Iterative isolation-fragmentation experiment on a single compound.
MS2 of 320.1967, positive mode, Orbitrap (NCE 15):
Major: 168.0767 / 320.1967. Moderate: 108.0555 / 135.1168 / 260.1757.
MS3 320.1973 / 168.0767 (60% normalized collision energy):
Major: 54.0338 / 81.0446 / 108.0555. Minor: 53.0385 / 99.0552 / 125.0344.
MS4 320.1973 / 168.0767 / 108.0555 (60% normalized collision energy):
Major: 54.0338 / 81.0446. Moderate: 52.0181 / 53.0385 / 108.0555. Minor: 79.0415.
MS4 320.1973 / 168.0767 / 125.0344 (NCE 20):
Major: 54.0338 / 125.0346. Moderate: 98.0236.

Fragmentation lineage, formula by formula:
C17H26N3O3+, minus C10H16O gives C7H10N3O2+, minus C2H4O2 gives C5H6N3+
C17H26N3O3+, minus C10H16O gives C7H10N3O2+, minus C2H5N gives C5H5N2O2+
1. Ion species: [M+H]+
2. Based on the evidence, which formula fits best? C17H25N3O3
3. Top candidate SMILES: COC(=O)C1c2cn[nH]c2CN1C(=O)CCC1CCCCCC1
